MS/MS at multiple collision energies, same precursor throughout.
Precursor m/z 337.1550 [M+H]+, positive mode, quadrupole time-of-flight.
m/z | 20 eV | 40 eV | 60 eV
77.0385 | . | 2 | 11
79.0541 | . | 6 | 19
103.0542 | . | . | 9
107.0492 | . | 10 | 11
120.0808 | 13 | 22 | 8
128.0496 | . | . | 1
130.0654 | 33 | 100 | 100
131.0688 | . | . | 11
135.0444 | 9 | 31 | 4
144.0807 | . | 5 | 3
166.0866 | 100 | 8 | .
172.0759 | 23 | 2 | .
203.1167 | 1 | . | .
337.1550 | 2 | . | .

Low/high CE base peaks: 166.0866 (C9H12NO2+) / 130.0654 (C9H8N+).
What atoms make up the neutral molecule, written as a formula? C20H20N2O3
Name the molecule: 2-[3-(1H-indol-5-yl)-N-methylpropanamido]-2-phenylacetic acid
Structure, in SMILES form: CN(C(=O)CCc1ccc2[nH]ccc2c1)C(C(=O)O)c1ccccc1
